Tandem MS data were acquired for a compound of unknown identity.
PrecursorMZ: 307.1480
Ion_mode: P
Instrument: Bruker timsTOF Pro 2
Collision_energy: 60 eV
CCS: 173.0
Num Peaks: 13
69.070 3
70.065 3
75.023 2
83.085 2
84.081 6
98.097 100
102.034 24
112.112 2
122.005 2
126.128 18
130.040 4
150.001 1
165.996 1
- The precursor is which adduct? [M+H]+
- MolecularFormula: C16H22N2O2S
- Translate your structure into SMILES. CC1CCN(CCS(=O)(=O)c2ccc(C#N)cc2)C(C)C1
